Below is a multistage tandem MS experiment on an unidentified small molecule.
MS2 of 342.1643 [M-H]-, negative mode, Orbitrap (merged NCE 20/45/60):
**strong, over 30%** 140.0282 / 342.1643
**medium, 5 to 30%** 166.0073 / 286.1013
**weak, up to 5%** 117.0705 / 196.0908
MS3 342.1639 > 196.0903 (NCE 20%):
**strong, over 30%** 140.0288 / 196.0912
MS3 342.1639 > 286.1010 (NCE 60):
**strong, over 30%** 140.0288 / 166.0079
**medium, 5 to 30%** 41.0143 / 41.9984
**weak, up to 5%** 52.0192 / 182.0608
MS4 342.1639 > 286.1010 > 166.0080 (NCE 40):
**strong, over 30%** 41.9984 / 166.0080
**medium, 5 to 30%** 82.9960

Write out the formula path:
C19H24N3OS- -(C10H10O)-> C9H14N3S-
C19H24N3OS- -(C4H8)-> C15H16N3OS- -(C9H12)-> C6H4N3OS-
{"formula": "C19H25N3OS", "smiles": "CCC(C(=O)Nc1c2c(nn1C(C)(C)C)CSC2)c1ccccc1"}
